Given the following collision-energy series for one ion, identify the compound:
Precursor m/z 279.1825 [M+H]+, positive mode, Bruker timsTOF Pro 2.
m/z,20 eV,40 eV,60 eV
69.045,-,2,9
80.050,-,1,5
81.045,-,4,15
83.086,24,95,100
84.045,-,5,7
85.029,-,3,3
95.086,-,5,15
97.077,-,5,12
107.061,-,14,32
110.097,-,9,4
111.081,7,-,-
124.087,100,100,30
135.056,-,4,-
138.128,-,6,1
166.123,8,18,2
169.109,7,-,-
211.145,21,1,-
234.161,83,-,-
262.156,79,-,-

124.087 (C6H10N3+) rules the low-energy spectrum, and 83.086 (C6H11+) rules the high-energy one.
MS2 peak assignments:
262.156 C14H20N3O2+, 234.161 C13H20N3O+, 211.145 C11H19N2O2+, 166.123 C10H16NO+, 124.087 C6H10N3+, 107.061 C6H7N2+, 97.077 C5H9N2+, 95.086 C7H11+
Molecular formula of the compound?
C14H22N4O2
Annotation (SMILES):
CC(Cn1cccn1)(NC(=O)C1CCCCC1)C(N)=O
